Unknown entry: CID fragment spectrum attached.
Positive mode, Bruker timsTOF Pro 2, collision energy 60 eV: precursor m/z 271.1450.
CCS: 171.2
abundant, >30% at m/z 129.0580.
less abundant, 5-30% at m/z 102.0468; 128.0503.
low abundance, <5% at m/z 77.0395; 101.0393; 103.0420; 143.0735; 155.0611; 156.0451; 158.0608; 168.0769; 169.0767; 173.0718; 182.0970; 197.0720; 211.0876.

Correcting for [M+H]+, the parent compound comes out at 271.1450 - 1.0073 = 270.1377 Da.
A 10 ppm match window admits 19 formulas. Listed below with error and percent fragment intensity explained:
C9H18N8S +0.8 ppm, 73%
C7H20FN6O2P +2.9 ppm, 99%
C16H18N2O2 +3.3 ppm, 98%
C11H19ClN6 +6.5 ppm, 16%
C9H15FN8O +9.0 ppm, 88%
Candidate C16H18N2O2 preferred (+3.3 ppm, RDBE 9); candidates such as C7H20FN6O2P achieve the same coverage only with more heteroatom kinds.
Main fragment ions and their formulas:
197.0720 C12H9N2O+, loss of C4H10O
173.0718 C10H9N2O+, loss of C6H10O
155.0611 C10H7N2+, loss of C6H12O2
129.0580 C9H7N+, loss of C7H12NO2
128.0503 C9H6N+, loss of C7H13NO2
Fragment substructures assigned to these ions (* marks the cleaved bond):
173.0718 *NC(=O)c1ccc2ncccc2c1
129.0580 *c1ccc2ncccc2c1
128.0503 *c1ccc2ncccc2c1
Pretty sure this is N-[(2-methyloxolan-2-yl)methyl]quinoline-6-carboxamide, C16H18N2O2, SMILES N(CC1(C)CCCO1)C(=O)c1ccc2ncccc2c1.
